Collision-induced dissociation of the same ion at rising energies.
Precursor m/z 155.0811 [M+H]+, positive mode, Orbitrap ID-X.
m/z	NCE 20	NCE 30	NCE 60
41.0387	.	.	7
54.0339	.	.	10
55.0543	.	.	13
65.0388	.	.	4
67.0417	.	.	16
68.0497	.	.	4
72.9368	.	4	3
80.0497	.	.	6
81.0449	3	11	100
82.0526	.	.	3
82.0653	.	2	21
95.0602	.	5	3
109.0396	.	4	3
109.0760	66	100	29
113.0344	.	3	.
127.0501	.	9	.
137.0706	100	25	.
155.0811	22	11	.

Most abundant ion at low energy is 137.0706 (C7H9N2O+); at high energy it is 81.0449 (C4H5N2+).
- Molecular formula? C7H10N2O2
- Record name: 3-(1H-imidazol-4-yl)-2-methylpropanoic acid
- Compound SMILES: [nH]1cncc1CC(C)C(=O)O
